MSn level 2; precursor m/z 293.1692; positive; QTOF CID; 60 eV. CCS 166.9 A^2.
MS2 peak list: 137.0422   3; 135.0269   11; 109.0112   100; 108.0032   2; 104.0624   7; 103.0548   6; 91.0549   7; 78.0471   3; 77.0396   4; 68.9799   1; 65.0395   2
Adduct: [M+H]+
Formula: C16H24N2OS
Smiles: NC(=O)CCC1CCCN(CCSc2ccccc2)C1
